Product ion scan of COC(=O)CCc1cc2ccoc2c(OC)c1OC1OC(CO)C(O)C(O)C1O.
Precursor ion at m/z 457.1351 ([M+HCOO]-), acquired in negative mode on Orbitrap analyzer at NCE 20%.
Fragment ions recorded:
[44.9978,1000]; [197.0446,31]; [217.0495,36]; [249.0755,219]; [413.1420,24]
